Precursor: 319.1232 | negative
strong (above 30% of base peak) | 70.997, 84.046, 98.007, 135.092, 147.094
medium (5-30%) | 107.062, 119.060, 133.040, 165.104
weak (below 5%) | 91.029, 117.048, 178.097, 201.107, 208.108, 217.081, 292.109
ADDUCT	[M-H]-
FORMULA	C15H20N4O2S
PRECURSOR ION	C15H19N4O2S-
FRAGMENTS	208.108 C10H14N3O2-, 165.104 C9H13N2O-, 135.092 C8H11N2-, 133.040 C7H5N2O-, 119.060 C7H7N2-, 107.062 C6H7N2-, 98.007 C4H4NS-, 84.046 C4H6NO-
RDBE	8
SMILES	CCn1cc(C2OCCC2C(=O)NCc2scnc2C)cn1
INSTRUMENT	Bruker timsTOF Pro 2
COLLISION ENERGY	40 eV
CCS	178.0
